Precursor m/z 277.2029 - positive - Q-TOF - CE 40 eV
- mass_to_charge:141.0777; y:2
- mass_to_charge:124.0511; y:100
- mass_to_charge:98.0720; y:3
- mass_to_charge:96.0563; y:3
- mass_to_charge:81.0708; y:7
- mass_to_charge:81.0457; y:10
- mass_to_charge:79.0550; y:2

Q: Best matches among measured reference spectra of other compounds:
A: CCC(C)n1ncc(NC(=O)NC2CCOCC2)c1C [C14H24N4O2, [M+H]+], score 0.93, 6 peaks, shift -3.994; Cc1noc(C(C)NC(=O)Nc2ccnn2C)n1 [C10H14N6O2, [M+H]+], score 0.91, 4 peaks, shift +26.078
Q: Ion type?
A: [M+H]+
Q: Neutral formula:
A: C15H24N4O
Q: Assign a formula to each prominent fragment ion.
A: 124.0511 C5H6N3O+; 81.0708 C6H9+; 81.0457 C4H5N2+
Q: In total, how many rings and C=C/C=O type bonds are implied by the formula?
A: 6
Q: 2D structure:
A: CCC(C)n1ncc(NC(=O)NC2CC=CCC2)c1C
